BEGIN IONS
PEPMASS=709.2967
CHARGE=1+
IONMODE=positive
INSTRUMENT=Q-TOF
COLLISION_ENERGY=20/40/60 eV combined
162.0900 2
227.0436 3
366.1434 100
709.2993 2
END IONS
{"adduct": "[2M+Na]+", "formula": "C18H21N3O4", "smiles": "O=C(O)CCC1CCCCN1C(=O)Cn1ncc2ccccc2c1=O"}
